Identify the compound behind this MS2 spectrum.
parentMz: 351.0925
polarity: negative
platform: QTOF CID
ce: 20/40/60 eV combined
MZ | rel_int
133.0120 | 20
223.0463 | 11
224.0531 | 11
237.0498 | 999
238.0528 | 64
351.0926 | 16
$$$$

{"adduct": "[M-H]-", "neutral_mass": "352.0994", "fragments": "237.0498 C14H9N2S-", "formula": "C18H16N4O2S", "smiles": "NC(=O)NC(=O)CCSc1nnc(-c2ccccc2)c2ccccc12"}
